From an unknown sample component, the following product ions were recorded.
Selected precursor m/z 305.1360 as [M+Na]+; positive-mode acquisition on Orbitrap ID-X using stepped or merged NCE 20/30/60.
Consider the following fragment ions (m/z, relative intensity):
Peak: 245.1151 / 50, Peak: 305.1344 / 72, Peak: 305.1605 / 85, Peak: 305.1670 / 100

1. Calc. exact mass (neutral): 282.1467
2. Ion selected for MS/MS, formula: C15H22NaO5+
3. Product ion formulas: 245.1151 C13H18NaO3+
4. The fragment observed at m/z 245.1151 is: C13H18NaO3+
5. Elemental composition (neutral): C15H22O5
6. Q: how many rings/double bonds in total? 5
7. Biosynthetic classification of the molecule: Terpenoids; Sesquiterpenoids
8. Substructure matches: lactone
9. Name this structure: artemisinin
10. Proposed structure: CC1CCC2C(C)C(=O)OC3OC4(C)CCC1C32OO4
